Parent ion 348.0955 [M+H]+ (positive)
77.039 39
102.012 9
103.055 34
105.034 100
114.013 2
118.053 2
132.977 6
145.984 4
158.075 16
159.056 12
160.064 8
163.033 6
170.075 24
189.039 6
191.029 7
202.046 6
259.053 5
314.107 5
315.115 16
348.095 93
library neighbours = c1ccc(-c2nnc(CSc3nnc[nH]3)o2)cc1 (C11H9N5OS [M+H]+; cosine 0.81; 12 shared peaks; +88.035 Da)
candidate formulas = C22H15ClFN (+1.5 ppm), C10H12F3N9S (-1.8 ppm), C15H17N5OS2 (+2.2 ppm), C10H15FN7O4P (-7.2 ppm), C9H13F4N5O5 (+8.5 ppm); 87 CHNOPSFCl formulas within 10 ppm
formula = C15H17N5OS2
precursor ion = C15H18N5OS2+
diagnostic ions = 77.039 = phenyl
name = N-(2-methylpropyl)-5-{[(5-phenyl-1,3,4-oxadiazol-2-yl)methyl]sulfanyl}-1,3,4-thiadiazol-2-amine
smiles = n1nc(SCc2nnc(-c3ccccc3)o2)sc1NCC(C)C
instrument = Bruker timsTOF Pro 2
collision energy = stepped 20/40/60 eV
ccs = 187.8
